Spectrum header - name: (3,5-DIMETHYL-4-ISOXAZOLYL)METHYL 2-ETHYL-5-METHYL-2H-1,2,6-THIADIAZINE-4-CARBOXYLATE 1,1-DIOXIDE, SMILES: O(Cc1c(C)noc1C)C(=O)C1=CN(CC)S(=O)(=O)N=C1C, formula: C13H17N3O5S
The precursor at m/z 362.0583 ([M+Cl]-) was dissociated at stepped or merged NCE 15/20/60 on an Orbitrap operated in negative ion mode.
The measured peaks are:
63.9617  6
109.0760  5
125.0711  11
143.9986  4
145.0066  6
173.0377  64
217.0276  100
326.0802  10
